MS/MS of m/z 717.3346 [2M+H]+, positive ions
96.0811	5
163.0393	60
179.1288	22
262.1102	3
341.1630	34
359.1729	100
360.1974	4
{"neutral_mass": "358.1641", "formula": "C18H22N4O4", "smiles": "Cn1cnnc1CC1(O)CCCN(C(=O)c2cccc3c2OCCO3)C1", "name": "1-(2,3-dihydro-1,4-benzodioxine-5-carbonyl)-3-[(4-methyl-4H-1,2,4-triazol-3-yl)methyl]piperidin-3-ol", "instrument": "Bruker timsTOF Pro 2", "collision_energy": "60 eV", "ccs": "244.6"}
